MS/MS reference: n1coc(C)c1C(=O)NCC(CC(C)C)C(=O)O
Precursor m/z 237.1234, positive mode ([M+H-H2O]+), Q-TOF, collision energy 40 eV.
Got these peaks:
68.0131  5 <C3H2NO+>
77.0390  5 <C6H5+>
91.0541  4 <C7H7+>
93.0710  8 <C7H9+>
105.0461  3 <C6H5N2+>
110.0240  100 <C5H4NO2+>
139.0511  2 <C6H7N2O2+>
